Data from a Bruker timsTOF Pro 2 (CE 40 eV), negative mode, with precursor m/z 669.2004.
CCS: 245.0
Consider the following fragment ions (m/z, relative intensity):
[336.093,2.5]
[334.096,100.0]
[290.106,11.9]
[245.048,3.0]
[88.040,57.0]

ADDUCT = [2M-H]-
NEUTRAL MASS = 335.1037
FORMULA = C16H18ClN3O3
PRECURSOR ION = C32H35Cl2N6O6-
RDBE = 9
GROUPS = carboxylic acid; amide; benzene ring; pyrazole; aryl chloride
SMILES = Cc1nn(-c2ccc(Cl)cc2)c(C)c1CC(=O)N(C)CC(=O)O
